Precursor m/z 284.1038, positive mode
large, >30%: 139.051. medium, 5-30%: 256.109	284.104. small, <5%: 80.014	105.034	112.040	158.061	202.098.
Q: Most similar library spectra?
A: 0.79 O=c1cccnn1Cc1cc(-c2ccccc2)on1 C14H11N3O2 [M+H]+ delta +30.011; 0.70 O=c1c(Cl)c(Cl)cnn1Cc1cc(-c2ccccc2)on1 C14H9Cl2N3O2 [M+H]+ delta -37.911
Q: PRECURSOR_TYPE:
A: [M+H]+
Q: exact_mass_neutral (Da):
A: 283.0957
Q: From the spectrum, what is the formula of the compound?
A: C15H13N3O3
Q: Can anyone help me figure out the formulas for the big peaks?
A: 256.109 C14H14N3O2+; 139.051 C6H7N2O2+; 80.014 C4H2NO+
Q: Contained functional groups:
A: methoxy, benzene ring
Q: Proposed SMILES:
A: c1ccc(-c2cc(Cn3nc(OC)ccc3=O)no2)cc1
Q: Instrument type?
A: Bruker timsTOF Pro 2
Q: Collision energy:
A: 20 eV
Q: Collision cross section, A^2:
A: 162.2
